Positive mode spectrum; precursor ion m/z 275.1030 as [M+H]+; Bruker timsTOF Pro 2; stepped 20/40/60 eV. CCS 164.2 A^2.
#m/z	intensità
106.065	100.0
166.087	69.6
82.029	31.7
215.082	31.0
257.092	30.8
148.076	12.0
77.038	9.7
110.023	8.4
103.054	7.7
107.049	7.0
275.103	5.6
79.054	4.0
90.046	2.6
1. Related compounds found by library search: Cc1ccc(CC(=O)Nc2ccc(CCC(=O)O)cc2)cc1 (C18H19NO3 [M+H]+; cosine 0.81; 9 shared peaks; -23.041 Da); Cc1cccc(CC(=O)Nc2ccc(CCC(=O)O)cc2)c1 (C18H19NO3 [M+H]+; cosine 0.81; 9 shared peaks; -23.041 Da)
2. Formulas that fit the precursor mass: C14H14N2O4 (+1.3 ppm), C7H19FN4O2S2 (+8.7 ppm), C10H20ClFO5 (-9.5 ppm); 33 CHNOPSFCl formulas within 10 ppm
3. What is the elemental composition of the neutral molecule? C14H14N2O4
4. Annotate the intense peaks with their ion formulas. 166.087 C9H12NO2+, 106.065 C7H8N+, 82.029 C4H4NO+
5. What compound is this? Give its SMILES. c1cc(CCC(=O)O)ccc1NC(=O)Cc1ccon1
